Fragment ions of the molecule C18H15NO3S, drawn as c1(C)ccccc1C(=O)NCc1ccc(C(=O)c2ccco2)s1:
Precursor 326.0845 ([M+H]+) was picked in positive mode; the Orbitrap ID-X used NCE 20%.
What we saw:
119.0489 77 C8H7O+
163.0212 2 C9H7OS+
179.0162 64 C9H7O2S+
191.0163 100 C10H7O2S+
326.0858 2 C18H16NO3S+
